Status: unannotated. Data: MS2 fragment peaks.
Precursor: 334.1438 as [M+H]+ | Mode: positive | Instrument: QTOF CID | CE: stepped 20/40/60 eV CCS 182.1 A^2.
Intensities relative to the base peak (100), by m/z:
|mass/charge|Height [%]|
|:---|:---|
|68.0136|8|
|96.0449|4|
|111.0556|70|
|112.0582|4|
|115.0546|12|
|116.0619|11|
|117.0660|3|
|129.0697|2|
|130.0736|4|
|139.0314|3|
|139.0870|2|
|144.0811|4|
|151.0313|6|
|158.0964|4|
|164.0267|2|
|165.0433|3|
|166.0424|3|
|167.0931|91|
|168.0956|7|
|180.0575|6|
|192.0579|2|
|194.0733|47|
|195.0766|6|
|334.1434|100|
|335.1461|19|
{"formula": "C16H20ClN5O", "smiles": "CCn1cc(C(=O)NCCN2CCc3c(Cl)cccc3C2)nn1"}
